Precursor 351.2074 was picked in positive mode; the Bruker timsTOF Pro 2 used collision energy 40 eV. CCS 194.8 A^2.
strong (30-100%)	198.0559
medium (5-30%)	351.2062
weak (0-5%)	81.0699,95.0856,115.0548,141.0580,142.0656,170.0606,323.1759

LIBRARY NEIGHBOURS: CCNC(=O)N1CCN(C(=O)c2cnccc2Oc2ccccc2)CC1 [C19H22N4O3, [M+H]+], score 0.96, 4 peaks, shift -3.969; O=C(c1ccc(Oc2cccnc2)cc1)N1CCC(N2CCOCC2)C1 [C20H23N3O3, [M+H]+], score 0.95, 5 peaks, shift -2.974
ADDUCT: [M+H]+
CANDIDATE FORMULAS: C22H26N2O2 (+2.0 ppm), C12H27FN8OS (-3.2 ppm), C17H27ClN6 (+4.4 ppm); 33 CHNOPSFCl formulas within 10 ppm
FORMULA: C22H26N2O2
FRAGMENTS: 198.0559 C12H8NO2+
SMILES: O=C(c1ccc(Oc2cccnc2)cc1)N1CCCC(C2CCC2)CC1
